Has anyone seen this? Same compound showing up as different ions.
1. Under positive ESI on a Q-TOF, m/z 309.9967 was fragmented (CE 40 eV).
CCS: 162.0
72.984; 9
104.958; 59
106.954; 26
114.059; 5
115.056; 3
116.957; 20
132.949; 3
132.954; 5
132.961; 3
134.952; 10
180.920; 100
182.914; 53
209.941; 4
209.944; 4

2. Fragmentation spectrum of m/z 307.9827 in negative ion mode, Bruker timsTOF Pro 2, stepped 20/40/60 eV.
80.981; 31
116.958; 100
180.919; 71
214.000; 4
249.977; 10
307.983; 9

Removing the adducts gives 308.9894 from 309.9967 as [M+H]+; 308.9900 from 307.9827 as [M-H]-.
{"formula": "C10H12ClNO4S2", "fragments": "from the [M-H]- precursor, 249.977 C8H9ClNO2S2-, 214.000 C8H8NO2S2-, 180.919 C4H2ClO2S2-, 116.958 C4H2ClS-, 80.981 C4HS-", "smiles": "O=C(O)CN(CC1CC1)S(=O)(=O)c1ccc(Cl)s1"}
